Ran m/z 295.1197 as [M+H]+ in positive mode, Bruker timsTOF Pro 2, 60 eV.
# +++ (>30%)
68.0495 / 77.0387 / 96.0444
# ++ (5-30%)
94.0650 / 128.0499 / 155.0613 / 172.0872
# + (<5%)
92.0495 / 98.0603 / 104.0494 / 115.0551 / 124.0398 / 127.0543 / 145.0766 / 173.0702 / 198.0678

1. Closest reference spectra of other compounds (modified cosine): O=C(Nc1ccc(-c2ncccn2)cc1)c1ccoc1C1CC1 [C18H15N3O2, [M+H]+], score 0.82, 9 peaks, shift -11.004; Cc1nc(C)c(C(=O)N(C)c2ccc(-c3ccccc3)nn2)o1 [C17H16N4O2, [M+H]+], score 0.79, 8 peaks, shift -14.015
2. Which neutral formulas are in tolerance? C10H19ClF4N2O (+0.7 ppm), C16H14N4O2 (+2.5 ppm), C11H15ClN8 (+5.5 ppm), C10H19ClN4O4 (+10.0 ppm); 34 CHNOPSFCl formulas within 10 ppm
3. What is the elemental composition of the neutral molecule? C16H14N4O2
4. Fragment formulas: 96.0444 C5H6NO+; 77.0387 C6H5+; 68.0495 C4H6N+
5. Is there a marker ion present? 77.0387 = phenyl
6. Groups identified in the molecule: amide, benzene ring
7. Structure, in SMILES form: Cc1nc(C)c(C(=O)Nc2ccc(-c3ccccc3)nn2)o1
